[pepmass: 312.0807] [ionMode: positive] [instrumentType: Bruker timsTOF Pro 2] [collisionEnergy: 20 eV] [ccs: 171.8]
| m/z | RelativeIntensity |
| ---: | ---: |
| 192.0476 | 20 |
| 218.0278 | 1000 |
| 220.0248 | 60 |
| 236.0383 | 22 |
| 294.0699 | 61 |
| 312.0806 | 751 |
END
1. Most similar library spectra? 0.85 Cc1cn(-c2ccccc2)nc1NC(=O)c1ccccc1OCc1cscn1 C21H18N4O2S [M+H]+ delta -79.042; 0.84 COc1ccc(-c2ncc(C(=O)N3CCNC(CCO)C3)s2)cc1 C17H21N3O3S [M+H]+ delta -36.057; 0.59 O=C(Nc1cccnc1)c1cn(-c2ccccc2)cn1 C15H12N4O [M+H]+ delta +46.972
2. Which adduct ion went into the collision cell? [M+H]+
3. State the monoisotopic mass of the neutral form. 311.0728
4. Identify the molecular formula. C16H13N3O2S
5. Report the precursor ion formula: C16H14N3O2S+
6. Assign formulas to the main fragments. 294.0699 C16H12N3OS+, 218.0278 C11H8NO2S+
7. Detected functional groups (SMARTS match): amide; methoxy; benzene ring; pyridine; thiazole
8. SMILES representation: COc1ccccc1-c1nc(C(=O)Nc2ccccn2)cs1
